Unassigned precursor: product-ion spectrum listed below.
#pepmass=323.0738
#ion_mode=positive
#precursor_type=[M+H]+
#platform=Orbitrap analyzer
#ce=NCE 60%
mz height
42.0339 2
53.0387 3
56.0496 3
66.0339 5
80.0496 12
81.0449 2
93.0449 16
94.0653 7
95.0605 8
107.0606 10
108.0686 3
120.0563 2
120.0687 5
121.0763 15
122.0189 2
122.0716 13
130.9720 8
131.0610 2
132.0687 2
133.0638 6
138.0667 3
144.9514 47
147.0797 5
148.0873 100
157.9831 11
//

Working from [M+H]+: M = 323.0738 - 1.0073 = 322.0665 Da.
Formula: C14H15ClN4OS, +3.1 ppm, RDBE 9 (one of 46 candidates at 5 ppm).
Fragment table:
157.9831 C6H5ClNS+, loss of C8H11N3O
148.0873 C8H10N3+, loss of C6H6ClNOS
144.9514 C5H2ClOS+, loss of C9H14N4
122.0716 C6H8N3+, loss of C8H8ClNOS
121.0763 C7H9N2+, loss of C7H7ClN2OS
107.0606 C6H7N2+, loss of C8H9ClN2OS
95.0605 C5H7N2+, loss of C9H9ClN2OS
93.0449 C5H5N2+, loss of C9H11ClN2OS
80.0496 C5H6N+, loss of C9H10ClN3OS
Substructures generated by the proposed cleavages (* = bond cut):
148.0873 *C1CN(c2ccc(C)nn2)C1
144.9514 *C(=O)c1ccc(Cl)s1
95.0605 *c1ccc(C)nn1
93.0449 *c1ccc(C)nn1
Taken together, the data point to Cc1ccc(N2CC(N(C)C(=O)c3ccc(Cl)s3)C2)nn1 (C14H15ClN4OS).
